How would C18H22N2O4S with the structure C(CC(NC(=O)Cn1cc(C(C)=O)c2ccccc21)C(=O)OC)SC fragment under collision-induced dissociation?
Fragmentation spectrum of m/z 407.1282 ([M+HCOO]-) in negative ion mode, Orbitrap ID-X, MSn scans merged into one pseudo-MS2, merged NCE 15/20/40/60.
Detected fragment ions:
  Ion m/z     Abund
-------------------
 158.0604       999
 361.1212       464
 329.0947       214
 116.0502       144
 128.0501       103
  46.9957        95
 170.0604        67
 172.0761        65
